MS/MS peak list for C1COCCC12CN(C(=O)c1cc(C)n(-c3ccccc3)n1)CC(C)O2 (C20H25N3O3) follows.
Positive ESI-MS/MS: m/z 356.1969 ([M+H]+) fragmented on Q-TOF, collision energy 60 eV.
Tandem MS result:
89.0392   6% = C7H5+
103.0548   4% = C8H7+
115.0424   3% = C8H5N+
116.0504   14% = C8H6N+
130.0660   12% = C9H8N+
142.0535   50% = C9H6N2+
155.0615   4% = C10H7N2+
156.0691   6% = C10H8N2+
157.0760   3% = C10H9N2+
185.0717   100% = C11H9N2O+
Collision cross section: 190.4
